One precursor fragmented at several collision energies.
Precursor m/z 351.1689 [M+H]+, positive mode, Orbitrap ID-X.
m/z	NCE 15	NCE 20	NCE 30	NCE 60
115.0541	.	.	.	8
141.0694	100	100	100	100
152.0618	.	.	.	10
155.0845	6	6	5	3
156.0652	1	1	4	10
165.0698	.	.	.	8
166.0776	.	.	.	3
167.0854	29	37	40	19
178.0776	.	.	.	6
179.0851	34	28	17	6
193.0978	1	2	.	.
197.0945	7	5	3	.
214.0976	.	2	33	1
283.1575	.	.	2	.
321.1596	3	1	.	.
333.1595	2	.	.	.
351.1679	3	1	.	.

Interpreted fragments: 179.0851 C14H11+; 167.0854 C13H11+; 152.0618 C12H8+; 141.0694 C11H9+. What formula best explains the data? C21H22N2O3. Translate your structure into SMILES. CC(C)c1cc(C(=O)N2CC(OCc3cccc4ccccc34)C2)no1.
